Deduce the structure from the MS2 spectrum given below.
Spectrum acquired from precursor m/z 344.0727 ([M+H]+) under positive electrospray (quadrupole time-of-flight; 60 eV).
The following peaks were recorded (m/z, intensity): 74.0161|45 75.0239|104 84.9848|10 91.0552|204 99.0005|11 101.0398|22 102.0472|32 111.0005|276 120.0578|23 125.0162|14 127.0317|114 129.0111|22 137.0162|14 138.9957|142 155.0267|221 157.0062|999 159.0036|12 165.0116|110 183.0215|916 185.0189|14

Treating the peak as [M+H]+ leaves a neutral of 344.0727 - 1.0073 = 343.0654 Da.
Accurate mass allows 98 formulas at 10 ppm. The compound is C15H18ClNO4S (+2.7 ppm, 7 rings plus double bonds).
Subformula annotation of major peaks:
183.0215 C9H8ClO2+, loss of C6H11NO2S
157.0062 C7H6ClO2+, loss of C8H13NO2S
155.0267 C8H8ClO+, loss of C7H11NO3S
111.0005 C6H4Cl+, loss of C9H15NO4S
91.0552 C7H7+, loss of C8H12ClNO4S; benzyl/tropylium
These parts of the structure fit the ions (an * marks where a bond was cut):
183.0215 *Cc1cc2c(cc1Cl)OCCO2
Candidate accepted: O=S1(=O)CC2CN(Cc3cc4c(cc3Cl)OCCO4)CC2C1, C15H18ClNO4S.
